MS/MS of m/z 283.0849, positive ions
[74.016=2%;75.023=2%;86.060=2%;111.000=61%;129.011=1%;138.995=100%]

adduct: [M+H]+
formula: C13H15ClN2O3
smiles: O=C(c1cccc(Cl)c1)N1CCOC(C(=O)NC)C1
name: 4-(3-chlorobenzoyl)-N-methylmorpholine-2-carboxamide
instrument: Bruker timsTOF Pro 2
collision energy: 40 eV
ccs: 160.7
